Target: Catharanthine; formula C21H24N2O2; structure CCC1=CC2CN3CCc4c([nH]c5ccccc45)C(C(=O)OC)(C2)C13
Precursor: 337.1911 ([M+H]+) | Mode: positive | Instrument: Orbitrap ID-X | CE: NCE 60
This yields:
```
(77.0383,8%)
(91.0540,15%)
(93.0696,37%)
(95.0489,3%)
(133.0646,5%)
(144.0807,100%)
(219.1047,3%)
```
